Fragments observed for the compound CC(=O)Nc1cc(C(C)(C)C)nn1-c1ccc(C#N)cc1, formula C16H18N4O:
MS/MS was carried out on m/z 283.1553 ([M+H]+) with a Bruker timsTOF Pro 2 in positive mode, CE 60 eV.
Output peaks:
S (over 30%): 131.061, 211.098, 225.114 [C13H13N4+]
M (5 to 30%): 102.034 [C7H4N+], 104.050 [C7H6N+], 114.034, 117.046 [C7H5N2+], 118.053 [C7H6N2+], 129.046, 141.045, 142.053, 144.057 [C8H6N3+], 157.064, 158.072, 168.059, 170.072 [C10H8N3+], 184.088 [C11H10N3+], 185.084 [C10H9N4+], 194.072, 198.091
